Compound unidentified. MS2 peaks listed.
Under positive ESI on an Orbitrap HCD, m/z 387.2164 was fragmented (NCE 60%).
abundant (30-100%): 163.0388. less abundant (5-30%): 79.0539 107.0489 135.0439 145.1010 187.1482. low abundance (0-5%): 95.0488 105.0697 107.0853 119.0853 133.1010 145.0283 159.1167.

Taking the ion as [M+H-H2O]+, the neutral mass is 387.2164 + 17.0033 = 404.2197 Da.
37 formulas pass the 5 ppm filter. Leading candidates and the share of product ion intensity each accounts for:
C21H34F2O3S 0.0 ppm, 98%
C23H32O6 -0.5 ppm, 100%
C17H33N4O5P +2.1 ppm, 98%
C16H32N6O4S -2.2 ppm, 98%
Candidate C23H32O6 preferred (-0.5 ppm, RDBE 8); candidates such as C21H34F2O3S achieve the same coverage only with more heteroatom kinds.
Product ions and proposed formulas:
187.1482 C14H19+, loss of C9H12O5
163.0388 C9H7O3+, loss of C14H24O2
145.1010 C11H13+, loss of C12H18O5
135.0439 C8H7O2+, loss of C15H24O3
107.0489 C7H7O+, loss of C16H24O4
What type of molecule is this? Benzofurans
Known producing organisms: Stachybotrys chartarum
Identified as CC1CCC2C(C)(C)C(O)C(O)CC2(C)C12Cc1c(O)cc(CO)c(C=O)c1O2 (molecular formula C23H32O6).
